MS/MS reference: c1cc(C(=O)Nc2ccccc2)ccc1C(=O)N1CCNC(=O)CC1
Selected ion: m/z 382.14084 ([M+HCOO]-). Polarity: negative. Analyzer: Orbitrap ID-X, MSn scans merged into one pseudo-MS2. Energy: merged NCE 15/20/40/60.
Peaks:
mz,intensity,formula
41.99811,9,CNO-
217.09780,21,C12H13N2O2-
336.13515,100,C19H18N3O3-
